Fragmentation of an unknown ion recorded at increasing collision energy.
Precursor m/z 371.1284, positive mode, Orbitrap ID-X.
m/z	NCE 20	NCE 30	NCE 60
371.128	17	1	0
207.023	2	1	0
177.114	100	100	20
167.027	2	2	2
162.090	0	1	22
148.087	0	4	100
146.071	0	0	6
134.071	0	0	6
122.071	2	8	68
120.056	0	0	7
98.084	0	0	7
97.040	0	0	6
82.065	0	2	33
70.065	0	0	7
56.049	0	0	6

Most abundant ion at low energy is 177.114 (C9H13N4+); at high energy it is 148.087 (C8H10N3+).
ADDUCT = [M+H]+
FRAGMENTS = 177.114 C9H13N4+, 162.090 C8H10N4+, 148.087 C8H10N3+, 122.071 C6H8N3+, 82.065 C5H8N+
FORMULA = C17H18N6O2S
SMILES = O=C(CN1CCN(c2cnccn2)CC1)Nc1nc(-c2ccco2)cs1
